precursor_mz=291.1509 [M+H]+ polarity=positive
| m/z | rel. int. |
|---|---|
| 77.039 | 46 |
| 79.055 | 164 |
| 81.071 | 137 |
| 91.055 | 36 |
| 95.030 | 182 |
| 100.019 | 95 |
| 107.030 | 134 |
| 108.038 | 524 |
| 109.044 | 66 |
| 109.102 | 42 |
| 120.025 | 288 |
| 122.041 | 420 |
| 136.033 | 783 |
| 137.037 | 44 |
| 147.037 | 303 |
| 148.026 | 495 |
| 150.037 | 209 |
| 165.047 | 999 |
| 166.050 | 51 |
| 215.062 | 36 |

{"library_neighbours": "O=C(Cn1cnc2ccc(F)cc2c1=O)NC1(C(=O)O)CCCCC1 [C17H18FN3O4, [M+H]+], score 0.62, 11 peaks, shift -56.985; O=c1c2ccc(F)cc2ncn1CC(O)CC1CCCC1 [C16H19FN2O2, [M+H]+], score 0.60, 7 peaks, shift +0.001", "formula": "C16H19FN2O2", "fragments": "165.047 C8H6FN2O+, 147.037 C8H4FN2+, 79.055 C6H7+", "diagnostic_ions": "77.039 = phenyl", "groups": "benzene ring, aryl fluoride", "smiles": "CC1(C)CC(n2ncc3cc(F)ccc3c2=O)C(C)(C)O1", "name": "6-fluoro-2-(2,2,5,5-tetramethyloxolan-3-yl)-1,2-dihydrophthalazin-1-one", "instrument": "Bruker timsTOF Pro 2", "collision_energy": "60 eV", "ccs": "163.7"}
